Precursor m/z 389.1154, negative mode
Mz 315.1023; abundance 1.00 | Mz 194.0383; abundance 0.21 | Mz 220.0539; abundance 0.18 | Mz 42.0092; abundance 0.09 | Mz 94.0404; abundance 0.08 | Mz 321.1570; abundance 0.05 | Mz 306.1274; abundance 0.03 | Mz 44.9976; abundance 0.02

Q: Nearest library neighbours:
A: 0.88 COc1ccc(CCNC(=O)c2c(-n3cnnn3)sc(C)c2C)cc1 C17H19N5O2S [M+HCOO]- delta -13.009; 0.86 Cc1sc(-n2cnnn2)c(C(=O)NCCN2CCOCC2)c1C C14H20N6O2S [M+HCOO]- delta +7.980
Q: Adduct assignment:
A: [M+HCOO]-
Q: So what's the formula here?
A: C14H16N8OS
Q: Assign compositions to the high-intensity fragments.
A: 94.0404 C4H4N3-
Q: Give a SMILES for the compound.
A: Cc1sc(-n2cnnn2)c(C(=O)NCCNc2ncccn2)c1C
Q: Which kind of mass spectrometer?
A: Orbitrap ID-X
Q: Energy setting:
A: 20% (normalized)
